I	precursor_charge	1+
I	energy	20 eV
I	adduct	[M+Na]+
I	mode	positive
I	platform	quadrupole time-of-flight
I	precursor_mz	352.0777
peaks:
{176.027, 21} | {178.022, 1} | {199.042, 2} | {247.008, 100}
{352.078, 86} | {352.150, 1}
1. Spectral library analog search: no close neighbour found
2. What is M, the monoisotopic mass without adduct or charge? 329.0886
3. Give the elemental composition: C18H16FNO2S
4. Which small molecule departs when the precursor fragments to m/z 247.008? C8H9
5. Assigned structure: Cc1cccc(CS(=O)Cc2coc(-c3ccc(F)cc3)n2)c1
